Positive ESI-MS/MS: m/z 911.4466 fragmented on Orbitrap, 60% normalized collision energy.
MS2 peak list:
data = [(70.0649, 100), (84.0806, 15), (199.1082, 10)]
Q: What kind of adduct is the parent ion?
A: [M+H]+
Q: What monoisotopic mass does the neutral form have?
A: 910.4396
Q: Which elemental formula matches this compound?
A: C39H62N10O15
Q: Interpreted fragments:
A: 70.0649 C4H8N+
Q: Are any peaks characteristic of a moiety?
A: 70.0649 = pyrrolinium (proline/pyrrolidine immonium)
Q: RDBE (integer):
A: 14
Q: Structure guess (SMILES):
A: CC(=O)NC(CCCCN)C(=O)N1CCCC1C(=O)NC(CO)C(=O)NC(CO)C(=O)N1CCCC1C(=O)N1CCCC1C(=O)NC(CCC(=O)O)C(=O)NC(CCC(N)=O)C(=O)O
